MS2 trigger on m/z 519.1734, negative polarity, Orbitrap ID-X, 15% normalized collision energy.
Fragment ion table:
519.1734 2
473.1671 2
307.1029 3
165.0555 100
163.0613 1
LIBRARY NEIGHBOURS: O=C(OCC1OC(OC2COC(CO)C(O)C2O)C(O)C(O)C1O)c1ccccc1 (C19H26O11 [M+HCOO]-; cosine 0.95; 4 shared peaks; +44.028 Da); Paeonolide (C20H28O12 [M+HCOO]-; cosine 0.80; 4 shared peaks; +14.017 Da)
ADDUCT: [M+HCOO]-
CANDIDATE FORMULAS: C22H32ClFN2O4S (-0.7 ppm), C21H30O12 (+3.1 ppm), C25H31ClF4S (-4.0 ppm); 145 CHNOPSFCl formulas within 5 ppm
FORMULA: C21H30O12
FRAGMENTS: 165.0555 C9H9O3-
SMILES: C1(O)C(C)OC(OCC2OC(Oc3ccc(C(C)=O)cc3OC)C(O)C(O)C2O)C(O)C1O
